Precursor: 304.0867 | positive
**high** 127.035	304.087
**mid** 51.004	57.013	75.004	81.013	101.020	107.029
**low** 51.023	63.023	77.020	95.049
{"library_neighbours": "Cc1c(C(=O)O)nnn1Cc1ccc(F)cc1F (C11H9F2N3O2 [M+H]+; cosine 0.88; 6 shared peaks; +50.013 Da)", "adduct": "[M+H]+", "candidate_formulas": "C13H10F5N3 (-0.2 ppm), C7H19Cl2N7S (-1.8 ppm), C9H18FNO7S (+2.1 ppm), C11H20Cl2FNO3 (-3.3 ppm), C12H18ClN3O2S (-4.6 ppm); 25 CHNOPSFCl formulas within 5 ppm", "formula": "C13H10F5N3", "name": "N-[(2,6-difluorophenyl)methyl]-2-methyl-6-(trifluoromethyl)pyrimidin-4-amine", "smiles": "Cc1nc(NCc2c(F)cccc2F)cc(C(F)(F)F)n1", "instrument": "Orbitrap ID-X, MSn scans merged into one pseudo-MS2", "collision_energy": "stepped or merged NCE 20/40/45/60"}
